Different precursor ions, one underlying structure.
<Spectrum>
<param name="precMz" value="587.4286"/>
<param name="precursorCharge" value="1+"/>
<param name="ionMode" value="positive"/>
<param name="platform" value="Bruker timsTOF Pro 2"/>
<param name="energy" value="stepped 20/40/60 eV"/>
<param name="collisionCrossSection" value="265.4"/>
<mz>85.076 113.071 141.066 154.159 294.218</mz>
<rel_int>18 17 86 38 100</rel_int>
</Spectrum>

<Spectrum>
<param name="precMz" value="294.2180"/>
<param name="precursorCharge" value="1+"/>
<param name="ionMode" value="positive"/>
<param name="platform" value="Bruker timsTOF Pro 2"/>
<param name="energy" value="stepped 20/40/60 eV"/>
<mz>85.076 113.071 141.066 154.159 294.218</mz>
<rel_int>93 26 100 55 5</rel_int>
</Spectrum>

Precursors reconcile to 293.2107 from 587.4286 as [2M+H]+; 293.2107 from 294.2180 as [M+H]+.
Formula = C16H27N3O2
Fragments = from the [2M+H]+ precursor, 294.218 C16H28N3O2+; 154.159 C10H20N+; 141.066 C6H9N2O2+; 113.071 C5H9N2O+; 85.076 C4H9N2+
Smiles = O=C(CN1CCNCC1=O)N1CCC(C2CCCC2)CC1
Name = 1-[2-(4-cyclopentylpiperidin-1-yl)-2-oxoethyl]piperazin-2-one
